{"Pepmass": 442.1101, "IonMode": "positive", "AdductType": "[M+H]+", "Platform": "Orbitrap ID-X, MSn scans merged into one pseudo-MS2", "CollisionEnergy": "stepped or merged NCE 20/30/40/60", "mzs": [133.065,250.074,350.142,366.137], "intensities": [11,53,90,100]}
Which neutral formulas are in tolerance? C18H23N3O6S2 (0.0 ppm), C21H20ClN5O2S (+0.5 ppm), C16H25FNO8PS (+1.3 ppm), C18H24Cl2F3N3S (+1.8 ppm), C21H22F3NO2S2 (-3.6 ppm); 137 CHNOPSFCl formulas within 5 ppm. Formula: C21H20ClN5O2S. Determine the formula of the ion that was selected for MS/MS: C21H21ClN5O2S+. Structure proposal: c1(N2CCCC2)nc2c(S(=O)(=O)c3ccc(C)c(C)c3)nnn2c2ccc(Cl)cc12.
